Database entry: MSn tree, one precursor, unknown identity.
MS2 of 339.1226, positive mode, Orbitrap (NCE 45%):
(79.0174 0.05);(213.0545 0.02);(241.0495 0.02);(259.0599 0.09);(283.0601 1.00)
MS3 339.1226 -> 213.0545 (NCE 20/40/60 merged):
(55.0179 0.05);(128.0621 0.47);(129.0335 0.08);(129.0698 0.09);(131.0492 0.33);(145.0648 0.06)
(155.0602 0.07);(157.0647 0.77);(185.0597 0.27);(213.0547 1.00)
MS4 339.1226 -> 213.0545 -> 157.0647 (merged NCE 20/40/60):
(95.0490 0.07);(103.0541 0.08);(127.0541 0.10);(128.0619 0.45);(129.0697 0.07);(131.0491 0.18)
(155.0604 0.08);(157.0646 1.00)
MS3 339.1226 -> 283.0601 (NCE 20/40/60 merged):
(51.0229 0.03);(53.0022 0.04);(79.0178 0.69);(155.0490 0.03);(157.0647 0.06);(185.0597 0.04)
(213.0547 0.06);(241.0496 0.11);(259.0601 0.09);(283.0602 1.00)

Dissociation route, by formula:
C20H19O5+ -(C7H10O2)-> C13H9O3+ -(C2O2)-> C11H9O+
C20H19O5+ -(C4H8)-> C16H11O5+
Adduct: [M+H]+
Formula: C20H18O5
Smiles: CC(C)=CCc1c(O)cc(O)c2c(=O)c(-c3ccc(O)cc3)coc12
Name: Lupiwighteone
